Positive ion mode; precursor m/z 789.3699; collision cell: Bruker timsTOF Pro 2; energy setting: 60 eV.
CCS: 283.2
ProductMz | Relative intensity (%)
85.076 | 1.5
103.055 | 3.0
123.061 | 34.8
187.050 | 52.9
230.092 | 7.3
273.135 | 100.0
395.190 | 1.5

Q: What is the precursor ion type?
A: [2M+H]+
Q: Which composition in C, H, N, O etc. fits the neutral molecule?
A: C22H23FN4O2
Q: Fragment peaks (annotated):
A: 273.135 C14H17N4O2+; 230.092 C12H12N3O2+; 187.050 C10H7N2O2+; 123.061 C8H8F+
Q: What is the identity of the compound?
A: 1-[1-(3-fluorophenyl)ethyl]-4-[3-(5-methyl-1,3,4-oxadiazol-2-yl)benzoyl]piperazine
Q: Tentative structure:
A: Cc1nnc(-c2cccc(C(=O)N3CCN(C(C)c4cccc(F)c4)CC3)c2)o1
